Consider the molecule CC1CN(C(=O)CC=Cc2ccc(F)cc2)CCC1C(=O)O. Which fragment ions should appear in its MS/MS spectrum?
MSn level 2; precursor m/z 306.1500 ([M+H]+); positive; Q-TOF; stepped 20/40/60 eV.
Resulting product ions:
81.0698 (3%) 98.0967 (13%) 109.0454 (11%) 115.0548 (15%) 124.0767 (3%) 126.0918 (16%) 133.0452 (8%) 135.0609 (36%) 142.0870 (4%) 144.1024 (31%)
306.1503 (100%)
Ion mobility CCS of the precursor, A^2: 177.0
